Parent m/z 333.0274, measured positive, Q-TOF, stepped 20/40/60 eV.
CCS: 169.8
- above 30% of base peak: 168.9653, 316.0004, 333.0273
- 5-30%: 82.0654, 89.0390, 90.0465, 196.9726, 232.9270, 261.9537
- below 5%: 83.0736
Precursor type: [M+H]+
Top-ranked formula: C12H17BrN2O2S
Canonical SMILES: Cc1ccc(Br)cc1S(=O)(=O)N1CCC(CN)C1
What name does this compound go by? 1-[1-(5-bromo-2-methylbenzenesulfonyl)pyrrolidin-3-yl]methanamine
